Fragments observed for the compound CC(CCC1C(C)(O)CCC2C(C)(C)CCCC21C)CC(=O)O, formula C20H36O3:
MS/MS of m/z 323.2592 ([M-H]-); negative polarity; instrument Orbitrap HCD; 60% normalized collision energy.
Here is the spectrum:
57.0344|40 "C3H5O-"
69.0344|19 "C4H5O-"
127.1127|100 "C8H15O-"
247.2056|26 "C17H27O-"
263.2367|61 "C18H31O-"
279.2677|9 "C19H35O-"
323.2572|34 "C20H35O3-"
